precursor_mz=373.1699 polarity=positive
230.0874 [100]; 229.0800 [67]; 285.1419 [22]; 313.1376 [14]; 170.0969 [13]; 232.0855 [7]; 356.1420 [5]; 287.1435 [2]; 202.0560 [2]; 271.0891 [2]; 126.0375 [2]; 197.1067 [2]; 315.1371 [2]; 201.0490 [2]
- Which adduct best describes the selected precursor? [M+H]+
- Candidate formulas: C11H26ClFN8OS (+0.9 ppm), C19H30ClO3P (+1.4 ppm), C19H24N4O2S (+1.7 ppm); 84 CHNOPSFCl formulas within 10 ppm
- Deduce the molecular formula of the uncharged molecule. C19H24N4O2S
- The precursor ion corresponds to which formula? C19H25N4O2S+
- Fragmentation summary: 356.1420 C19H22N3O2S+; 313.1376 C18H21N2OS+; 285.1419 C17H21N2S+; 230.0874 C13H14N2S+; 229.0800 C13H13N2S+
- Losses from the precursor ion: H3N (ammonia) to 356.1420
- Structure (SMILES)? CC(C)C(Sc1nc2c(n1-c1ccccc1)CCCC2)C(=O)NC(N)=O
- What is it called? {3-methyl-2-[(1-phenyl-4,5,6,7-tetrahydro-1H-1,3-benzodiazol-2-yl)sulfanyl]butanoyl}urea
- Which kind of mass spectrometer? Bruker timsTOF Pro 2
- Energy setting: 40 eV
- CCS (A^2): 189.8
